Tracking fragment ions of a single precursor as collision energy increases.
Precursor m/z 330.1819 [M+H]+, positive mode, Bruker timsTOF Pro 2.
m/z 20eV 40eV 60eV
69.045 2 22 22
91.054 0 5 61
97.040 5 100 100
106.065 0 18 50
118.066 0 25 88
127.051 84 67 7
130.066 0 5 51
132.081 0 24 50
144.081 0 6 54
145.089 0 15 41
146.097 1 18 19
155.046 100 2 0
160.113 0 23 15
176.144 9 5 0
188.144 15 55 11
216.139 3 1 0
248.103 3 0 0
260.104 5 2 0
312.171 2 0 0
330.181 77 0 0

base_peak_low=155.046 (C6H7N2O3+); base_peak_high=97.040 (C4H5N2O+)
{"fragments": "188.144 C13H18N+; 160.113 C11H14N+; 155.046 C6H7N2O3+; 146.097 C10H12N+; 145.089 C10H11N+; 144.081 C10H10N+; 132.081 C9H10N+; 130.066 C9H8N+", "formula": "C18H23N3O3", "smiles": "CCCC1CCc2ccccc2N1C(=O)COCc1nc(C)no1"}
